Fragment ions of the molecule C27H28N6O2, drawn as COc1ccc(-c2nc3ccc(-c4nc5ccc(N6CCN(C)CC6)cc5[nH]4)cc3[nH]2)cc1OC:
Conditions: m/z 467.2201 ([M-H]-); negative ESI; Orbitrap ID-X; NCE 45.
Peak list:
strong (>30%): 437.171 [C25H21N6O2-]
medium (5-30%): 467.218 [C27H27N6O2-] 452.195 [C26H24N6O2-] 451.187 [C26H23N6O2-] 423.192 [C25H23N6O-] 409.176 [C24H21N6O-]
